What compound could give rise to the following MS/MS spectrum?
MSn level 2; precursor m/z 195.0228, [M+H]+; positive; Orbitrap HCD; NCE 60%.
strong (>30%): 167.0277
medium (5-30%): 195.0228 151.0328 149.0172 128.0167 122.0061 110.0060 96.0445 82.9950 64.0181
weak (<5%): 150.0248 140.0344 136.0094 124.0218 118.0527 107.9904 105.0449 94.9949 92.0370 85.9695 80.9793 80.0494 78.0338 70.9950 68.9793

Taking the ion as [M+H]+, the neutral mass is 195.0228 - 1.0073 = 194.0155 Da.
How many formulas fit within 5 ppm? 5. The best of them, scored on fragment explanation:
C8H3F5 +0.2 ppm, 0%
C6F2N6 +1.4 ppm, 0%
C8H6N2O2S +2.7 ppm, 99%
C5H7FN2O3S -3.2 ppm, 41%
C7H8ClFO3 +4.8 ppm, 1%
The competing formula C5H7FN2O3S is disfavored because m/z 150.0248, explained by C8H6N2O2S as C7H6N2S+, is not a subformula ion of it.
Consensus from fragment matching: C8H6N2O2S (+2.7 ppm error, RDBE 7).
Product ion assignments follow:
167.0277 C7H7N2OS+, loss of carbon monoxide (CO)
151.0328 C7H7N2S+, loss of carbon dioxide (CO2)
149.0172 C7H5N2S+, loss of formic acid (or H2O + CO) (CH2O2)
Best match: 3-methyl-[1,2]thiazolo[5,4-b]pyridine-5-carboxylic acid (C8H6N2O2S), SMILES Cc1nsc2ncc(C(=O)O)cc12
